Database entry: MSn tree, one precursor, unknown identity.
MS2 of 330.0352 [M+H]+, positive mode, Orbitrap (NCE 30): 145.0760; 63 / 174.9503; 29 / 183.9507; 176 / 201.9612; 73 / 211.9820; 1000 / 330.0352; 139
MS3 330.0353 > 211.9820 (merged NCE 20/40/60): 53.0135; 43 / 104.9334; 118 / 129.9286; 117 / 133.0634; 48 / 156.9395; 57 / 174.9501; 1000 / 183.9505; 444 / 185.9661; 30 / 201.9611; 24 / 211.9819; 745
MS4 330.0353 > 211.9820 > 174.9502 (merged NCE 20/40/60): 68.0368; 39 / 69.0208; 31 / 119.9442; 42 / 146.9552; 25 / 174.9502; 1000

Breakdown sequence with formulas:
C14H13BrN5+ -(C7H6N2)-> C7H7BrN3+
Predicted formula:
C14H12BrN5
SMILES:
Brc1cnc(N2CC(n3cnc4ccccc43)C2)nc1
